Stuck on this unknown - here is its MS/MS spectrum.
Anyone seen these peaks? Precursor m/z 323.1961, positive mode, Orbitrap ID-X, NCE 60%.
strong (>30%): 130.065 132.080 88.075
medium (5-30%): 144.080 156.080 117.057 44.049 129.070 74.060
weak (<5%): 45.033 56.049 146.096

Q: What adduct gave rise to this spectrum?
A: [M+H]+
Q: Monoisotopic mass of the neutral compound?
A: 322.1893
Q: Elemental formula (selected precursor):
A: C17H27N2O4+
Q: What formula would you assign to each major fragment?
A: 132.080 C9H10N+; 130.065 C9H8N+; 88.075 C4H10NO+
Q: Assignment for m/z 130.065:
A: C9H8N+
Q: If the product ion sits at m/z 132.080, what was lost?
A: C8H17NO4
Q: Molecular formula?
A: C17H26N2O4
Q: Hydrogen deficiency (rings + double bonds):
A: 6
Q: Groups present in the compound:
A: alcohol, methoxy, tertiary amine, benzene ring, indole
Q: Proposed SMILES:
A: COCC(O)CN(CCO)CC(O)Cn1ccc2ccccc21
Q: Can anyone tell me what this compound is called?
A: 1-[(2-HYDROXY-3-METHOXYPROPYL)(2-HYDROXYETHYL)AMINO]-3-(1H-INDOL-1-YL)PROPAN-2-OL
